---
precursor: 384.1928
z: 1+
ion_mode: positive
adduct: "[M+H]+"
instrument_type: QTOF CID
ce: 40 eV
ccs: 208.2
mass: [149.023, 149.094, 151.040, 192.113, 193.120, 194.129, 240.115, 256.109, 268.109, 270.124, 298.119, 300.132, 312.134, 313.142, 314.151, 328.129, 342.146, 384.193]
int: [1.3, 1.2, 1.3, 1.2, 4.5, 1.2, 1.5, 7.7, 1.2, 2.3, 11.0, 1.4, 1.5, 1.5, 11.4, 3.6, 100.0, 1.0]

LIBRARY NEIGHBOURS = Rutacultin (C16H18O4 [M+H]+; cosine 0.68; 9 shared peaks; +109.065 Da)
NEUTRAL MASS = 383.1845
CANDIDATE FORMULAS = C11H26FN9O3S (-2.1 ppm), C21H25N3O4 (+2.7 ppm), C11H26ClF4N7O (+8.3 ppm); 66 CHNOPSFCl formulas within 10 ppm
FORMULA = C21H25N3O4
PRECURSOR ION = C21H26N3O4+
FRAGMENTS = 342.146 C18H20N3O4+; 314.151 C17H20N3O3+; 298.119 C16H16N3O3+
SMILES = C=CCOc1ccc(C(=O)Nc2ccc(N3CCOCC3)nc2C)cc1OC
NAME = 3-methoxy-N-[2-methyl-6-(morpholin-4-yl)pyridin-3-yl]-4-(prop-2-en-1-yloxy)benzamide
